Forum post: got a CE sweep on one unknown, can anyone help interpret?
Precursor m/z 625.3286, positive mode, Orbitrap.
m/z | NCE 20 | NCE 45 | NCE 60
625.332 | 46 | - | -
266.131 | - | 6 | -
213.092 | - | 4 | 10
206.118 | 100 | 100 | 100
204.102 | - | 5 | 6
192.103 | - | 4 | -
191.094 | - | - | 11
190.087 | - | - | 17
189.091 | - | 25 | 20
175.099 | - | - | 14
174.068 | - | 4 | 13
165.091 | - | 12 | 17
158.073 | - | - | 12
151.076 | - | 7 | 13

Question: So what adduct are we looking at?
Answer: [M+H]+
Question: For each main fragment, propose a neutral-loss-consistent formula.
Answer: 206.118 C12H16NO2+; 191.094 C11H13NO2+; 190.087 C11H12NO2+; 189.091 C12H13O2+; 175.099 C11H13NO+; 174.068 C11H10O2+; 165.091 C10H13O2+; 158.073 C11H10O+
Question: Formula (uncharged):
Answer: C38H44N2O6
Question: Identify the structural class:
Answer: Benzylisoquinolines
Question: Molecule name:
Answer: Dauricine
Question: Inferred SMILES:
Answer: c1(CC2c3cc(OC)c(OC)cc3CCN2C)ccc(O)c(Oc2ccc(CC3c4cc(OC)c(OC)cc4CCN3C)cc2)c1
